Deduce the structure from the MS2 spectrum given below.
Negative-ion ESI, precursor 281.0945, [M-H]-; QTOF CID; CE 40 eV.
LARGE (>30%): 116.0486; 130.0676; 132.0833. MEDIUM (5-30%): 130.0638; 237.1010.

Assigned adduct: [M-H]-. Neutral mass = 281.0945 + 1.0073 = 282.1018 Da.
Searched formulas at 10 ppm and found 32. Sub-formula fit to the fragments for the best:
C13H15FN2O4 +0.7 ppm, 92%
C16H14N2O3 +4.7 ppm, 92%
C13H18N2O3S -7.2 ppm, 92%
C10H15N6O2P +8.4 ppm, 92%
Result: C16H14N2O3 (+4.7 ppm, RDBE 11). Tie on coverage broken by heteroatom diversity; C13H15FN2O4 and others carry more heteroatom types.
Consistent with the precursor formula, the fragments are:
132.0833 C9H10N-, loss of C7H3NO3
130.0676 C9H8N-, loss of C7H5NO3
Pieces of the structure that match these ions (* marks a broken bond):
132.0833 *N1c2ccccc2CC1C
130.0676 *N1c2ccccc2CC1C
Everything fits CC1Cc2ccccc2N1C(=O)c1ccc(C(=O)O)nc1, a C16H14N2O3 molecule.
